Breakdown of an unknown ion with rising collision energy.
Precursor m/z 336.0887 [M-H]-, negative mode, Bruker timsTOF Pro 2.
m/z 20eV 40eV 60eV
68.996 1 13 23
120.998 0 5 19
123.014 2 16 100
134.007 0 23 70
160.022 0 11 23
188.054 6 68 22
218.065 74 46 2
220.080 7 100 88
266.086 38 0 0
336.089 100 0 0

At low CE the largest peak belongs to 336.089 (C14H17F3NO3S-); by high CE, 123.014 (C6H5NS-) is largest.
Q: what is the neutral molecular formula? C14H18F3NO3S
SMILES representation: O=S(c1ccccc1NCC1(CO)CCOCC1)C(F)(F)F
